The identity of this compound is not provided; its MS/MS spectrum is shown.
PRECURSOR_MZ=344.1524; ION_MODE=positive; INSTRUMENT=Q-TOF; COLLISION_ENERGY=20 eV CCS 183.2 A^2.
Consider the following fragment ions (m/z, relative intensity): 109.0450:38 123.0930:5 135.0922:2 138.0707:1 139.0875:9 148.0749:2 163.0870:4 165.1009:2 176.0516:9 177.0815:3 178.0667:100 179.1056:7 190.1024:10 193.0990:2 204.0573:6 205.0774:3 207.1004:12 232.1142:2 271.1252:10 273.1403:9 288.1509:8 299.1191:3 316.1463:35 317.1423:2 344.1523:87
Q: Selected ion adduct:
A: [M+H]+
Q: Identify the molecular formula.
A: C17H18FN5O2
Q: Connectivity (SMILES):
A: O=C1NCC2C1CCCN2C(=O)c1cn(Cc2cccc(F)c2)nn1
Q: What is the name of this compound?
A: (4aR,7aS)-1-{1-[(3-fluorophenyl)methyl]-1H-1,2,3-triazole-4-carbonyl}-octahydro-1H-pyrrolo[3,4-b]pyridin-5-one
